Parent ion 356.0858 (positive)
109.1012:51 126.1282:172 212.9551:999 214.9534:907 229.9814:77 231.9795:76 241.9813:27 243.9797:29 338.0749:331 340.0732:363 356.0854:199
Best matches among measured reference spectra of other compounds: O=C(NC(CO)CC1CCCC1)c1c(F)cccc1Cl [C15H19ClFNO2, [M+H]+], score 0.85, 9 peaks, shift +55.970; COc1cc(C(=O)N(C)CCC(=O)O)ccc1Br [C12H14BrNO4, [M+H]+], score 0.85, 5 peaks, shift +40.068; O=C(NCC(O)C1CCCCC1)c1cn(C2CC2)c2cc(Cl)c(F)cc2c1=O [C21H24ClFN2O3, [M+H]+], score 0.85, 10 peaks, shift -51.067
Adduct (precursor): [M+H]+
If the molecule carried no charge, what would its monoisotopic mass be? 355.0783
Elemental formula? C16H22BrNO3
Precursor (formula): C16H23BrNO3+
Which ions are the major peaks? 338.0749 C16H21BrNO2+; 229.9814 C8H9BrNO2+; 212.9551 C8H6BrO2+; 126.1282 C8H16N+; 109.1012 C8H13+
Neutral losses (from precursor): H2O (water) to 338.0749
Please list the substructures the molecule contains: amide; alcohol; methoxy; benzene ring; aryl bromide
Structure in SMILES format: COc1ccc(C(=O)NCC(O)C2CCCCC2)cc1Br
Instrument: Bruker timsTOF Pro 2
Collision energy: 20 eV
CCS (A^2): 180.5
